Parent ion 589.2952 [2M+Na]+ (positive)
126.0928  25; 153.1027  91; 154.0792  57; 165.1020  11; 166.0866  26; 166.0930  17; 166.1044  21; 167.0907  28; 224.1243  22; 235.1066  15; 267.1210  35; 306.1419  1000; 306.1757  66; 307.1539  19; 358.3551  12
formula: C13H21N3O4
fragments: 306.1419 C13H21N3NaO4+; 153.1027 C8H13N2O+
smiles: NC(=O)C1CC(NC(=O)N2CCCC(CC(=O)O)C2)C1
instrument: Bruker timsTOF Pro 2
collision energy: 20/40/60 eV combined
ccs: 240.8
